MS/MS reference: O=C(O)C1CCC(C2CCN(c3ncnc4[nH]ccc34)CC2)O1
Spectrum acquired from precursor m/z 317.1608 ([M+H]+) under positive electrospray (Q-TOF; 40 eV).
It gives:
118.0400 4 C6H4N3+
135.0665 7 C6H7N4+
147.0668 100 C7H7N4+
161.0823 20 C8H9N4+
173.0818 4 C9H9N4+
243.1599 8 C14H19N4+
271.1552 40 C15H19N4O+
289.1657 40 C15H21N4O2+
317.1605 76 C16H21N4O3+
Ion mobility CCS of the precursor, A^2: 167.6
